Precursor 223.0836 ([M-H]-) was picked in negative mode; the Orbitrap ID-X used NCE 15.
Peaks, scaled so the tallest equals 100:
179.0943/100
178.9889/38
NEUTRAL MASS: 224.0909
FORMULA: C9H12N4O3
FRAGMENTS: 179.0943 C8H11N4O-
GROUPS: carboxylic acid, amide, pyrrolidine
NAME: 1-[2-oxo-2-(pyrrolidin-1-yl)ethyl]-1H-1,2,3-triazole-4-carboxylic acid
SMILES: O=C(O)c1cn(CC(=O)N2CCCC2)nn1
